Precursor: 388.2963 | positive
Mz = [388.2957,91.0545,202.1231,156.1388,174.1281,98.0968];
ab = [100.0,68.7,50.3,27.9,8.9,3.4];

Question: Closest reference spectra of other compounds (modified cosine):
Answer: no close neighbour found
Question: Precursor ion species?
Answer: [M+H]+
Question: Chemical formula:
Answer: C23H37N3O2
Question: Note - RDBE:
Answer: 7
Question: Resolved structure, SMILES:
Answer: O=C(C1CCN(Cc2ccccc2)CC1)N(C)CC1CCN(CC(C)O)CC1
Question: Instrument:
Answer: Bruker timsTOF Pro 2
Question: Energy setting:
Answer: 20/40/60 eV combined
Question: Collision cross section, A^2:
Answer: 197.8
